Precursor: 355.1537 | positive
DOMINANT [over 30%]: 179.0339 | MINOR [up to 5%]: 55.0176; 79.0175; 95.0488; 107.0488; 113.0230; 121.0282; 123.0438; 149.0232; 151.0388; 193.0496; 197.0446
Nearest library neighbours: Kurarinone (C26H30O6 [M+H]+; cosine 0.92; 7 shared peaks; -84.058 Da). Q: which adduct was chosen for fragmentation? [M+H]+. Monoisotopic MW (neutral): 354.1467. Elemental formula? C21H22O5. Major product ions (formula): 179.0339 C9H7O4+, 151.0388 C8H7O3+, 107.0488 C7H7O+. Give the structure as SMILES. COc1cc(O)c(CC=C(C)C)c2c1C(=O)CC(c1ccc(O)cc1)O2. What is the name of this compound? Isoxanthohumol(Sophora). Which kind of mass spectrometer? Orbitrap ID-X. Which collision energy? NCE 60.
